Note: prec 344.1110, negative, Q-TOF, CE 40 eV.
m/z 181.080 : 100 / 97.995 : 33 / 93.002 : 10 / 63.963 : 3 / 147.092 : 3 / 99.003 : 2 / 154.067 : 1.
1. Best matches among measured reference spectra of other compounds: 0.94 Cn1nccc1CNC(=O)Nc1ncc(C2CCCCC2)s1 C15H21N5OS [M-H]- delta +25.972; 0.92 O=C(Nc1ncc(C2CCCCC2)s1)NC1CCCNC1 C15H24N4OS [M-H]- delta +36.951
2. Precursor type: [M-H]-
3. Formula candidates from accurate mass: C14H23N3O3S2 (+0.6 ppm), C22H19NOS (-1.3 ppm), C17H19F4NS (+2.4 ppm), C8H21Cl2N9O2 (-3.6 ppm), C12H22F2NO6P (+8.7 ppm); 68 CHNOPSFCl formulas within 10 ppm
4. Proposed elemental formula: C14H23N3O3S2
5. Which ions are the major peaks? 181.080 C9H13N2S-, 97.995 C3H2N2S-, 93.002 C2H5O2S-
6. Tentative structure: CCS(=O)(=O)CCNC(=O)Nc1ncc(C2CCCCC2)s1
